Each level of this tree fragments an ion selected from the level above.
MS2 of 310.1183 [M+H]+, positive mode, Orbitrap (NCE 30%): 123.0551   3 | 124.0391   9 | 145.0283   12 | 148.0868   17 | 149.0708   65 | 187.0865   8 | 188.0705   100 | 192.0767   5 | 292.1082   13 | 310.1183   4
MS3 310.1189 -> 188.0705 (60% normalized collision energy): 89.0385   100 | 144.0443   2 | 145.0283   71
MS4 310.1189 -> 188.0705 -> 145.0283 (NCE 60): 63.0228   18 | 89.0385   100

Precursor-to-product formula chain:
C17H16N3O3+ -(C6H6N2O)-> C11H10NO2+ -(C2H5N)-> C9H5O2+
{"formula": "C17H15N3O3", "smiles": "O=C(NCCNC(=O)c1cc2ccccc2o1)c1ccccn1"}
